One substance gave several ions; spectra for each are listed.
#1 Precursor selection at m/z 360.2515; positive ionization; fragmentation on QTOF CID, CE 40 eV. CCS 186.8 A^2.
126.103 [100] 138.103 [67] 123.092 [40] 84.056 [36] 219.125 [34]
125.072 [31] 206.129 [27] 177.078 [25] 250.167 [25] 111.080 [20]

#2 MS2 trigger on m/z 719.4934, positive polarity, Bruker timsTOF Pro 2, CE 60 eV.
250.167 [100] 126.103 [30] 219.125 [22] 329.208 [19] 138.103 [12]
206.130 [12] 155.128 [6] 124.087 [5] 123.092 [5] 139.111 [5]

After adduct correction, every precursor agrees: 359.2442 from 360.2515 as [M+H]+, 359.2431 from 719.4934 as [2M+H]+.
formula: C18H29N7O
fragments: from the [M+H]+ precursor, 219.125 C11H15N4O+, 138.103 C7H12N3+, 126.103 C6H12N3+, 123.092 C7H11N2+, 84.056 C3H6N3+
smiles: CCCn1c(C)nnc1CNC1CC(=O)N(C)C1c1c(C)nn(C)c1C
